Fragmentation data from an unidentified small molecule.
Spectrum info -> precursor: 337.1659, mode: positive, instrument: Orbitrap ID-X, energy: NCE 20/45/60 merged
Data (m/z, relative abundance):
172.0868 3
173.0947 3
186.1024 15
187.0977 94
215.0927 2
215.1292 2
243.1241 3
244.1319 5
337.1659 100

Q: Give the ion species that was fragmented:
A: [M+H]+
Q: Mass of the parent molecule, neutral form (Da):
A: 336.1586
Q: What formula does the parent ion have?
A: C19H21N4O2+
Q: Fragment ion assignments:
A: 243.1241 C13H15N4O+, 187.0977 C10H11N4+
Q: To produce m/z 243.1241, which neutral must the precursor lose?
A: C6H6O
Q: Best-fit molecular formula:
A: C19H20N4O2
Q: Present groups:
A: amide, benzene ring, pyridine, pyrazole
Q: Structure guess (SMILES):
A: CC(Oc1ccccc1)C(=O)NCc1cc(-c2ccncc2)nn1C
